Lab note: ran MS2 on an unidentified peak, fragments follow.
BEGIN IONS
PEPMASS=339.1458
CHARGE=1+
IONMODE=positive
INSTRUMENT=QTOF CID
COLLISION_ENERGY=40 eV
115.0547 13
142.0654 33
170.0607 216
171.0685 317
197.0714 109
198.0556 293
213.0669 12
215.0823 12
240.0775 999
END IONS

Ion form [M+H]+; neutral M computed as 339.1458 - 1.0073 = 338.1385.
With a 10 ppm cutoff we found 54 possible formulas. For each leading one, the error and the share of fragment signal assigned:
C11H18N10OS -0.2 ppm, 100%
C18H18N4O3 +1.9 ppm, 100%
C12H19N8O2P +4.9 ppm, 100%
C11H15FN10O2 +6.4 ppm, 100%
Rather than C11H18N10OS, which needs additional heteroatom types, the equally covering C18H18N4O3 is selected (+1.9 ppm, RDBE 12).
With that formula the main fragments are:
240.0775 C13H10N3O2+, loss of C5H9NO
170.0607 C11H8NO+, loss of C7H11N3O2
142.0654 C10H8N+, loss of C8H11N3O3
Candidate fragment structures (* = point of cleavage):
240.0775 *c1noc(-c2cccc(Oc3ccncc3)c2)n1
170.0607 *c1cccc(Oc2ccncc2)c1
Structure: CC(=O)NC(C)(C)c1noc(-c2cccc(Oc3ccncc3)c2)n1 (C18H18N4O3).
